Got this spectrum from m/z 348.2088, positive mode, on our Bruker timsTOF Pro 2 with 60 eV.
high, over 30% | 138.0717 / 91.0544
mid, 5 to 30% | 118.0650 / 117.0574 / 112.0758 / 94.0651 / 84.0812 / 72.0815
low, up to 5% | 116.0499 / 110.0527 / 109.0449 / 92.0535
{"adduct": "[M+H]+", "candidate_formulas": "C14H29F4N3S (-0.9 ppm), C19H26FN3O2 (+1.8 ppm), C13H28F3N3O4 (-4.8 ppm), C18H34ClNOS (-9.9 ppm); 29 CHNOPSFCl formulas within 10 ppm", "formula": "C19H26FN3O2", "fragments": "138.0717 C8H9FN+, 112.0758 C6H10NO+, 91.0544 C7H7+", "rdbe": "8", "smiles": "Cc1cccc(NCC(=O)N2CCC(C(=O)N3CCCC3)CC2)c1F"}
